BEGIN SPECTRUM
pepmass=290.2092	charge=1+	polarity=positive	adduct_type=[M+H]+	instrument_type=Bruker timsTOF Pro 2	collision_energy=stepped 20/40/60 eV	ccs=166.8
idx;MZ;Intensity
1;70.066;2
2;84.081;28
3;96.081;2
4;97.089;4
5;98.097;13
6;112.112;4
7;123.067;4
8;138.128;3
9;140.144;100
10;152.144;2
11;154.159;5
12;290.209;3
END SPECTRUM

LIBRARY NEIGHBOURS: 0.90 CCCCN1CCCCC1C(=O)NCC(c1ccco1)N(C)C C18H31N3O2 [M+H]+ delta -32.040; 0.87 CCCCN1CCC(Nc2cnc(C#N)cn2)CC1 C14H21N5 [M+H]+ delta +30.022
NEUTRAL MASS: 289.2015
FORMULA: C14H23N7
FRAGMENTS: 154.159 C10H20N+; 140.144 C9H18N+; 112.112 C7H14N+; 98.097 C6H12N+; 97.089 C6H11N+; 84.081 C5H10N+
RDBE: 7
NAME: N-[(1-butylpiperidin-2-yl)methyl]-[1,2,3,4]tetrazolo[1,5-b]pyridazin-6-amine
SMILES: CCCCN1CCCCC1CNc1ccc2nnnn2n1
